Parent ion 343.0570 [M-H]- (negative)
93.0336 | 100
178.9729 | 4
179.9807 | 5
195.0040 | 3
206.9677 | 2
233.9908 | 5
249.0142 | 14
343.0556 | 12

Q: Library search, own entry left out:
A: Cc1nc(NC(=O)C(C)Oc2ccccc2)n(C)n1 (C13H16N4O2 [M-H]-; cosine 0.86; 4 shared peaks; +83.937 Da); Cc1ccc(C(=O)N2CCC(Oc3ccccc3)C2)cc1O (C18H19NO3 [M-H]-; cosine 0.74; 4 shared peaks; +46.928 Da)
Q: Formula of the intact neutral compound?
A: C17H16N2O2S2
Q: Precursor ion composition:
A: C17H15N2O2S2-
Q: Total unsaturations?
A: 11
Q: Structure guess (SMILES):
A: C(=O)(CCOc1ccccc1)Nc1nc2ccc(SC)cc2s1
Q: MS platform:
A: Orbitrap ID-X
Q: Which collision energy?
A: merged NCE 20/30/60
